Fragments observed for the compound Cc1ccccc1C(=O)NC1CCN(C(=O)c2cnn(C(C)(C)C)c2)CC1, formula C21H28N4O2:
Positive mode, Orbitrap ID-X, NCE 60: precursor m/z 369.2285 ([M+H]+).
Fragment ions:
[91.0542,6] C7H7+
[95.0240,100] C4H3N2O+
[109.0649,2]
[119.0493,13] C8H7O+
